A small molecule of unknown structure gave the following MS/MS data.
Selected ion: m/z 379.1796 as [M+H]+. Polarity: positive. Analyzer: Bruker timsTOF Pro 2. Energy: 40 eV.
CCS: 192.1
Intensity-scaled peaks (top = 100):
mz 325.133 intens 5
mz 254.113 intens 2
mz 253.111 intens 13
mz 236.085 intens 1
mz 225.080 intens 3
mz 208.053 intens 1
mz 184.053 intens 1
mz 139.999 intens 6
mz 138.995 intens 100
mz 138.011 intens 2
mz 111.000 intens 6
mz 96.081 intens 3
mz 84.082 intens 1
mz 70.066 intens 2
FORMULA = C20H27ClN2O3
NAME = 4-chloro-N-{1-[2-(cyclopropylmethoxy)propanoyl]pyrrolidin-3-yl}-N-ethylbenzamide
SMILES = CCN(C(=O)c1ccc(Cl)cc1)C1CCN(C(=O)C(C)OCC2CC2)C1
